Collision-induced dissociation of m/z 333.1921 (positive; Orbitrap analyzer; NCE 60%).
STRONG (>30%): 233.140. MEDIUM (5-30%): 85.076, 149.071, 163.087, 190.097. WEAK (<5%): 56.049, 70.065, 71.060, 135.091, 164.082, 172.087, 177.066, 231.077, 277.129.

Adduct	[M+H]+
Formula	C17H24N4O3
Smiles	CC1CC(=O)c2ncnc(N3CCN(C(=O)OC(C)(C)C)CC3)c21
